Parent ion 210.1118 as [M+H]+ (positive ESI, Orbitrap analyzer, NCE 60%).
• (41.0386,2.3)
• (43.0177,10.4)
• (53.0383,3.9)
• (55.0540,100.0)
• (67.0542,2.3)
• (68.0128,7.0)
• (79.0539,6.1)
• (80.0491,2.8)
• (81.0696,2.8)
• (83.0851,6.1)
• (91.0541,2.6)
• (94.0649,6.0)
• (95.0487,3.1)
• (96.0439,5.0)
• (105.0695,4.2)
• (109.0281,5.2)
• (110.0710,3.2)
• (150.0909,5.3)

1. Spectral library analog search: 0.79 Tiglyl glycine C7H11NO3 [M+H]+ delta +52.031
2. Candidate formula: C11H15NO3
3. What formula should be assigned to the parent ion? C11H16NO3+
4. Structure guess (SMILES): Cc1onc(C2CCCCC2)c1C(=O)O
